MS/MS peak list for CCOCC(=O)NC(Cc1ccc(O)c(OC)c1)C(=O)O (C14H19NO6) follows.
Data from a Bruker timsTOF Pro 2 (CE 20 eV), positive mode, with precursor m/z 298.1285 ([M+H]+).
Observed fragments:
    mz=137.0604 int=6
    mz=146.0608 int=13
    mz=151.0760 int=7
    mz=166.0870 int=6
    mz=178.0867 int=100
    mz=180.1025 int=29
    mz=188.0713 int=11
    mz=206.0817 int=20
    mz=224.0922 int=12
    mz=224.1288 int=12
    mz=234.1128 int=10
    mz=252.1235 int=87
